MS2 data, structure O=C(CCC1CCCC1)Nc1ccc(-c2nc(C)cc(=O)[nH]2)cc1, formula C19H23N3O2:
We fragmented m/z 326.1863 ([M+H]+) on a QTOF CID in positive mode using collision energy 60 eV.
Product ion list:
BEGIN PEAKS
(65.039 3)
(79.055 5)
(84.045 22)
(92.050 16)
(119.061 100)
(120.045 7)
(202.098 3)
END PEAKS
CCS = 193.9
